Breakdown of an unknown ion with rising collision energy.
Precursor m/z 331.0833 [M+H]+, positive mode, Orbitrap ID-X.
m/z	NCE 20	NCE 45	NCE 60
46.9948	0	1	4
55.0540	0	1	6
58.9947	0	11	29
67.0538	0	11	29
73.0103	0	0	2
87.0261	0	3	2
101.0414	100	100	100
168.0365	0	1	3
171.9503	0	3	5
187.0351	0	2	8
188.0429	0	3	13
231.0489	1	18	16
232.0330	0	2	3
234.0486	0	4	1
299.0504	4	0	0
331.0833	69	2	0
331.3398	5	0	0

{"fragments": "231.0489 C8H6F3N4O+, 188.0429 C7H5F3N3+, 101.0414 C5H9S+, 67.0538 C5H7+, 58.9947 C2H3S+", "formula": "C13H13F3N4OS", "smiles": "O=C(NC1CCCSC1)c1nc(C(F)(F)F)n2ccncc12"}
